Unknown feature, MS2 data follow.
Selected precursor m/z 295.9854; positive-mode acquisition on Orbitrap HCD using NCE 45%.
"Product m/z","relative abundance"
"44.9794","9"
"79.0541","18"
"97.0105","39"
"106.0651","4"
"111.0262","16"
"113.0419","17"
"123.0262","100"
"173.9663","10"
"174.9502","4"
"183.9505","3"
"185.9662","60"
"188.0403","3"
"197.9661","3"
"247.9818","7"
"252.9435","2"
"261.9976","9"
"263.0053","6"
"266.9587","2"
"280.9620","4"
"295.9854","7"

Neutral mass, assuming [M+H-H2O]+: 295.9854 + 17.0033 = 312.9887 Da.
Elemental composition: C11H12BrN3OS, +0.8 ppm, RDBE 7.
Consistent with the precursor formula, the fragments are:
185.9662 C5H5BrN3+, loss of C6H6S
123.0262 C7H7S+, loss of C4H4BrN3
113.0419 C6H9S+, loss of C5H2BrN3
111.0262 C6H7S+, loss of C5H4BrN3
97.0105 C5H5S+, loss of C6H6BrN3
The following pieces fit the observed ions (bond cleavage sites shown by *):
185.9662 *CNc1ncc(Br)cn1
123.0262 *CC(*)c1sccc1C
113.0419 *C(*)c1sccc1C
111.0262 *C(*)c1sccc1C
The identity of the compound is Cc1ccsc1C(O)CNc1ncc(Br)cn1, formula C11H12BrN3OS.
A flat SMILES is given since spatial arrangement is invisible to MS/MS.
